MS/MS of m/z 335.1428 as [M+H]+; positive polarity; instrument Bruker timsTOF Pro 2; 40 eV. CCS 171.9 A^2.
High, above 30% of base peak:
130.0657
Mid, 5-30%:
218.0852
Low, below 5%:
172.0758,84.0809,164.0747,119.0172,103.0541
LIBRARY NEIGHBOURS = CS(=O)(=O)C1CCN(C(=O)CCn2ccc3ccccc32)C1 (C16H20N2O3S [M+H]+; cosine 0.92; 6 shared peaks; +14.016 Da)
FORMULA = C17H22N2O3S
FRAGMENTS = 218.0852 C9H16NO3S+, 172.0758 C11H10NO+, 130.0657 C9H8N+
GROUPS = amide, sulfone, benzene ring, indole
SMILES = CCN(C(=O)CCn1ccc2ccccc21)C1CCS(=O)(=O)C1
